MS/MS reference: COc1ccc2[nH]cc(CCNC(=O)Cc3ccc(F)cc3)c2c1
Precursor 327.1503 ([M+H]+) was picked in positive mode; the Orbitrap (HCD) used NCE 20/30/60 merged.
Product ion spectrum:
Large (>30%): m/z 159.068 [C10H9NO+] 174.091 [C11H12NO+]
Medium (5-30%): m/z 131.073 [C9H9N+] 143.073 [C10H9N+] 310.124 [C19H17FNO2+] 327.149 [C19H20FN2O2+]
Small (<5%): m/z 109.045 [C7H6F+] 144.081 [C10H10N+]
